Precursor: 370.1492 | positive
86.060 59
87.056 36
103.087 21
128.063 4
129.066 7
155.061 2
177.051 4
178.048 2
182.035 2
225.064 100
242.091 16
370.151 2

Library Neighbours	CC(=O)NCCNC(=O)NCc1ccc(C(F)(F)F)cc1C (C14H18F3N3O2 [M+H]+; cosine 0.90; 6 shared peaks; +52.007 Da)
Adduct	[M+H]+
Formula	C16H18F3N5O2
Fragments	242.091 C11H11F3N3+, 225.064 C11H8F3N2+, 103.087 C4H11N2O+, 87.056 C3H7N2O+, 86.060 C4H8NO+
Smiles	CC(=O)NCCNC(=O)NCc1ccc(-n2ccc(C(F)(F)F)n2)cc1
Instrument	Bruker timsTOF Pro 2
Collision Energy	20/40/60 eV combined
Ccs	173.4
